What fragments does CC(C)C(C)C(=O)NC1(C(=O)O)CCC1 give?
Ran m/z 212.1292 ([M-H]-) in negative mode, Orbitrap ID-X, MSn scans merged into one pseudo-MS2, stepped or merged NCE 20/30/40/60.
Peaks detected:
86.0245=11, 96.0452=8, 113.0969=3, 114.0556=37, 114.0920=2, 140.1076=17, 168.1388=3, 184.0972=7, 212.1284=100
